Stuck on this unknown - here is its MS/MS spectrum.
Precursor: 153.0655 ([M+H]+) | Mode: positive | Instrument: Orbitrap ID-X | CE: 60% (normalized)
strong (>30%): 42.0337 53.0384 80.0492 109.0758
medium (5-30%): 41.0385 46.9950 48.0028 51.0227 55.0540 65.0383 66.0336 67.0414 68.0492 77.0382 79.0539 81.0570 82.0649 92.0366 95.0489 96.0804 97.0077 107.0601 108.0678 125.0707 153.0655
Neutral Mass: 152.0586
Formula: C7H8N2O2
Smiles: Cc1cc(C(=O)O)c(C)nn1
